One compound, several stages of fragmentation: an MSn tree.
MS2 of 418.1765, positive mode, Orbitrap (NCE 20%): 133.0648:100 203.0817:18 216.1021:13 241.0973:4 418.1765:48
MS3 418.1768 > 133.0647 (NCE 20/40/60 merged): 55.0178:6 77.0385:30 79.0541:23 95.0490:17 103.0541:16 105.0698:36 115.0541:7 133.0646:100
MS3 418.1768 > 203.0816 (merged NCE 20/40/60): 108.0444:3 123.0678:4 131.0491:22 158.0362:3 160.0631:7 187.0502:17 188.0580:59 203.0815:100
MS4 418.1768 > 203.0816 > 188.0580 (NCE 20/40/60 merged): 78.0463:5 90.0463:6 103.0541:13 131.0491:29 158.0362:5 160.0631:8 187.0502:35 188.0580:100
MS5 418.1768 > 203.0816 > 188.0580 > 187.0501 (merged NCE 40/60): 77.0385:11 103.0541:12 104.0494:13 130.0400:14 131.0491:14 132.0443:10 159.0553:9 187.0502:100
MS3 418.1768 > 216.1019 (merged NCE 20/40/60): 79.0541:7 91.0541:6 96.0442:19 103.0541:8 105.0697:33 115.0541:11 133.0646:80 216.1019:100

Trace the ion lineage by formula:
C24H24N3O4+ -(C15H15N3O3)-> C9H9O+
C24H24N3O4+ -(C13H13NO2)-> C11H11N2O2+ -(CH3)-> C10H8N2O2+ -(H)-> C10H7N2O2+
C24H24N3O4+ -(C11H10N2O2)-> C13H14NO2+
Question: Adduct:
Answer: [M+H]+
Question: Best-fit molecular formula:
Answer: C24H23N3O4
Question: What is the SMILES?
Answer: COc1ccccc1-c1ccc(=O)n(C2CN(C(=O)C3OCCc4ccccc43)C2)n1
